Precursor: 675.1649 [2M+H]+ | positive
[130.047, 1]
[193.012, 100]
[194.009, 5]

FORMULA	C16H16FNO4S
NAME	2-[4-(5-fluoro-3-methyl-1-benzothiophene-2-carbonyl)morpholin-2-yl]acetic acid
SMILES	Cc1c(C(=O)N2CCOC(CC(=O)O)C2)sc2ccc(F)cc12
INSTRUMENT	Bruker timsTOF Pro 2
COLLISION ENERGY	60 eV
CCS	241.8
